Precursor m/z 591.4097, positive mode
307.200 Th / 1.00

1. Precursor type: [2M+Na]+
2. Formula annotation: C15H28N2O3
3. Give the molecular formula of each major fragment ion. 307.200 C15H28N2NaO3+
4. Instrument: Bruker timsTOF Pro 2
5. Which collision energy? 40 eV
6. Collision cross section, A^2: 250.1
